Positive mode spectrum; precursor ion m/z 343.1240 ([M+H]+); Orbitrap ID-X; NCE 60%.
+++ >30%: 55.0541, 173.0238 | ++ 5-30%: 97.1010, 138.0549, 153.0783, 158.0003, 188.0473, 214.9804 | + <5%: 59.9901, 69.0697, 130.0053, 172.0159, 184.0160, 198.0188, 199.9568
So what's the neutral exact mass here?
342.1169
Which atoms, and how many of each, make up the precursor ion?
C16H24ClN2O2S+
List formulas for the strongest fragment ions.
214.9804 C8H6ClNO2S+, 188.0473 C8H11ClNO2+, 173.0238 C7H8ClNO2+, 97.1010 C7H13+, 55.0541 C4H7+
Propose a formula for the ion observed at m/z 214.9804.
C8H6ClNO2S+
What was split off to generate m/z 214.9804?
C8H18N
Anyone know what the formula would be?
C16H23ClN2O2S
rdbe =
6
Detected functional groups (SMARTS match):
methoxy, aniline nitrogen, benzene ring, aryl chloride
Translate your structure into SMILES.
COc1cc(NC(=S)NC2CCCCCC2)c(OC)cc1Cl
